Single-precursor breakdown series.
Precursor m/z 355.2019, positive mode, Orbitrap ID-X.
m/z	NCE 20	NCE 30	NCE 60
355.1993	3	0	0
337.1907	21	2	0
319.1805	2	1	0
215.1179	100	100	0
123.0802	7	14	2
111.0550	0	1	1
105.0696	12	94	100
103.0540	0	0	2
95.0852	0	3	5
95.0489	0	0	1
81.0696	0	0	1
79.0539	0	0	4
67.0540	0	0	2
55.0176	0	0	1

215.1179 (C13H15N2O+) is most intense at low collision energy but is overtaken by 105.0696 (C8H9+) at high collision energy.
Question: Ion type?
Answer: [M+H]+
Question: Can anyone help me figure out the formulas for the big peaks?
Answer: 337.1907 C21H25N2O2+; 215.1179 C13H15N2O+; 123.0802 C8H11O+; 105.0696 C8H9+
Question: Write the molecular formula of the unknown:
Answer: C21H26N2O3
Question: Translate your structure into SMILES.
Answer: Cc1ccc(Cn2cccc(NC(=O)CC3(O)CCCCC3)c2=O)cc1
